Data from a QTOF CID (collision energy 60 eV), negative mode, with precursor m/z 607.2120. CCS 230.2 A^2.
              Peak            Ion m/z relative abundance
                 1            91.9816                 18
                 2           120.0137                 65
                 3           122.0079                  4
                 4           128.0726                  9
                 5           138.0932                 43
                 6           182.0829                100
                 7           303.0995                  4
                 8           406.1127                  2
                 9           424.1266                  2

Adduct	[2M-H]-
Formula	C12H20N2O5S
Precursor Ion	C24H39N4O10S2-
Fragments	182.0829 C9H12NO3-, 138.0932 C8H12NO-, 128.0726 C6H10NO2-, 120.0137 C3H6NO2S-, 91.9816 CH2NO2S-
Rdbe	4
Smiles	O=C(O)C1CCCN(C(=O)CCN2CCCS2(=O)=O)C1
